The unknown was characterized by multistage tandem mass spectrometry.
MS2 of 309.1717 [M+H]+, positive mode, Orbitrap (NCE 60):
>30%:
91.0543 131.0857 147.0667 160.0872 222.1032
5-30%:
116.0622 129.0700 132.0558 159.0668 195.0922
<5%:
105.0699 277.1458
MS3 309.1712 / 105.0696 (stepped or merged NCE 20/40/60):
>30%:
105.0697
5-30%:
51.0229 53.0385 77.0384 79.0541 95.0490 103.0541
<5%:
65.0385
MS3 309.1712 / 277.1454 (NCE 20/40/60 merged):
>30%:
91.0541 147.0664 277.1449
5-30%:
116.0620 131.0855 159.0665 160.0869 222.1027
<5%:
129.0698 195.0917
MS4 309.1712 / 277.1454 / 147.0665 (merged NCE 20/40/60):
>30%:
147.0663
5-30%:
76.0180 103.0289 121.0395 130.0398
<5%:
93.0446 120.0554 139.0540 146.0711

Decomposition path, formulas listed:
C18H21N4O+, minus C10H12N4O gives C8H9+
C18H21N4O+, minus CH4O gives C17H17N4+, minus C10H10 gives C7H7N4+
What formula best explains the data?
C18H20N4O
Structure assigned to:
N-(2-Methoxy-2-phenylbutyl)pyrido[3,4-d]pyrimidin-4-amine
Propose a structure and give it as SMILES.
CCC(CNc1ncnc2cnccc12)(OC)c1ccccc1
